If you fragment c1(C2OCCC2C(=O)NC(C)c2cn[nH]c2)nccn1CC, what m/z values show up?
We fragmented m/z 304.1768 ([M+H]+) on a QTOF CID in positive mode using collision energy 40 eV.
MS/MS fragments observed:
95.0607 | 54 / 97.0289 | 2 / 97.0767 | 5 / 121.0766 | 13 / 123.0563 | 5 / 125.0717 | 15 / 136.1001 | 9 / 137.1082 | 22 / 147.0922 | 4 / 149.1082 | 21 / 163.0872 | 4 / 165.1031 | 2 / 167.1187 | 81 / 175.0873 | 7 / 192.1139 | 4 / 193.0976 | 100 / 210.1243 | 15
